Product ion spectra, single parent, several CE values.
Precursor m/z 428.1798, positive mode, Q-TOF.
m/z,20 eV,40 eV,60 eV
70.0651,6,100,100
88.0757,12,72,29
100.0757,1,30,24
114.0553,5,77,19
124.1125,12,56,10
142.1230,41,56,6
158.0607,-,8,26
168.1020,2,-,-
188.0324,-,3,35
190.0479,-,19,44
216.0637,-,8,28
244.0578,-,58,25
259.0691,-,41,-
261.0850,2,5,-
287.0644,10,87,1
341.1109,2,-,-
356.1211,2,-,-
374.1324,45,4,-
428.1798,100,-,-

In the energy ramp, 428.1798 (C20H25F3N3O4+) starts as the base peak and 70.0651 (C4H8N+) ends as it.
{"adduct": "[M+H]+", "fragments": "374.1324 C16H19F3N3O4+, 287.0644 C12H10F3N2O3+, 259.0691 C11H10F3N2O2+, 244.0578 C11H9F3NO2+, 216.0637 C10H9F3NO+, 190.0479 C8H7F3NO+, 188.0324 C8H5F3NO+, 142.1230 C8H16NO+", "formula": "C20H24F3N3O4", "smiles": "O=C(NC1CCN(c2cccc(OC(F)(F)F)c2)C1=O)N1CCC(OCC2CC2)C1"}
